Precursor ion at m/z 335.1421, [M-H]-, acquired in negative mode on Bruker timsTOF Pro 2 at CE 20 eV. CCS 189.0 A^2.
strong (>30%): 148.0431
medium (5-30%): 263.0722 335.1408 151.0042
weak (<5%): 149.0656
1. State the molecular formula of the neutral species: C17H24N2O3S
2. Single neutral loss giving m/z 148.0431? C12H13NO
3. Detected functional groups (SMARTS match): sulfone; urea; benzene ring
4. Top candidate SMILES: C(NC(=O)N1CCCS(=O)(=O)CC1)(c1ccccc1C)C1CC1
